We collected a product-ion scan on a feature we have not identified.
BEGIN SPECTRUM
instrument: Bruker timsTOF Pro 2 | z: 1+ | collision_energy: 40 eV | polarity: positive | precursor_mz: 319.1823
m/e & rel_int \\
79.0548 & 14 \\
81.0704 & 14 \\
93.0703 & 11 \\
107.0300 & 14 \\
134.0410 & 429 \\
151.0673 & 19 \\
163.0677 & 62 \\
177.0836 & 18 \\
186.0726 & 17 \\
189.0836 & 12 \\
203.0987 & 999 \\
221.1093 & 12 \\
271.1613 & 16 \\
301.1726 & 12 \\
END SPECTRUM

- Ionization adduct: [M+H]+
- Report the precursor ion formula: C18H24FN2O2+
- List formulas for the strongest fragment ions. 203.0987 C12H12FN2+; 163.0677 C9H8FN2+; 134.0410 C8H5FN+
- Interpret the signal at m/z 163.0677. C9H8FN2+
- What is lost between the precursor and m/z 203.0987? C6H12O2
- Based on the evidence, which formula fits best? C18H23FN2O2
- Present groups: alcohol; tertiary amine; nitrile; benzene ring; pyrrolidine; aryl fluoride
- Compound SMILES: CC1(O)CCOCC1C1CCCN1Cc1cc(F)ccc1C#N
